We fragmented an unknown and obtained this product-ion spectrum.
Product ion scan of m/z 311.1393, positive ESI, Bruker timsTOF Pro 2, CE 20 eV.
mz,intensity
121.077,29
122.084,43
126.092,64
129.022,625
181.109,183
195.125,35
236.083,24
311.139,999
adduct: [M+H]+
formula: C13H19ClN6O
smiles: n1(C)cc(C2CN(Cc3c(Cl)cnn3C)CC2OC)nn1
